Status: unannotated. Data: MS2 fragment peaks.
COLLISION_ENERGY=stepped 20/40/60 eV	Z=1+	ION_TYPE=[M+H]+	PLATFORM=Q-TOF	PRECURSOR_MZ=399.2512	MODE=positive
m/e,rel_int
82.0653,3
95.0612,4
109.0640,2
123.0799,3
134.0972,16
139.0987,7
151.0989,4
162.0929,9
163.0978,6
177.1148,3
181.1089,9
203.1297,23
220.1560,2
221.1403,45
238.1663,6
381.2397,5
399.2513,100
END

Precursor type [M+H]+; M(neutral) = 399.2512 - 1.0073 = 398.2439 Da.
Candidate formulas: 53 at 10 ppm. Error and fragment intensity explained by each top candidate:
C18H31FN6O3 -0.6 ppm, 100%
C21H30N6O2 +2.3 ppm, 100%
C20H34N2O6 +5.6 ppm, 100%
C21H30N6O2 or C20H34N2O6? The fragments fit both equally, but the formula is C21H30N6O2 (+2.3 ppm, RDBE 10).
Fragment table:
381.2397 C21H29N6O+, loss of water (H2O)
238.1663 C11H20N5O+, loss of C10H11NO
221.1403 C11H17N4O+, loss of C10H14N2O
203.1297 C11H15N4+, loss of C10H16N2O2
181.1089 C8H13N4O+, loss of C13H18N2O
163.0978 C8H11N4+, loss of C13H20N2O2
162.0929 C10H12NO+, loss of C11H19N5O
139.0987 C6H11N4+, loss of C15H20N2O2
134.0972 C9H12N+, loss of C12H19N5O2
Substructure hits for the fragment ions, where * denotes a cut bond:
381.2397 *C1CC(CNC(=O)CCc2cc(C)nc(C)c2)N(c2cc(N(C)C)ncn2)C1
238.1663 *NCC1CC(O)CN1c1cc(N(C)C)ncn1
221.1403 *CC1CC(O)CN1c1cc(N(C)C)ncn1
203.1297 *CC1CC(*)CN1c1cc(N(C)C)ncn1
Structure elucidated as Cc1cc(CCC(=O)NCC2CC(O)CN2c2cc(N(C)C)ncn2)cc(C)n1; its formula is C21H30N6O2.
